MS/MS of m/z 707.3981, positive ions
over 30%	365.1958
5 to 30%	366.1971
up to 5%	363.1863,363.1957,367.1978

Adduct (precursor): [2M+Na]+. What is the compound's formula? C19H26N4O2. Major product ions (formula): 365.1958 C19H26N4NaO2+. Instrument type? Bruker timsTOF Pro 2. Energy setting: 60 eV. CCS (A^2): 271.1.
